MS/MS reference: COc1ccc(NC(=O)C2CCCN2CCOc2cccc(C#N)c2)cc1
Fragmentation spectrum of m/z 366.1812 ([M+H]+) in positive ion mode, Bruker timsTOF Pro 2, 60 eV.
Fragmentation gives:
68.0499:148[C4H6N+] 69.0576:212[C4H7N+] 70.0660:84[C4H8N+] 82.0656:308[C5H8N+] 91.0546:143[C7H7+] 96.0812:999[C6H10N+] 97.0889:585[C6H11N+] 102.0341:83[C7H4N+] 116.0500:108[C8H6N+] 118.0656:209[C8H8N+] 146.0604:155[C9H8NO+] 215.1183:293[C13H15N2O+]
Ion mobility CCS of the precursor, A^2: 191.3
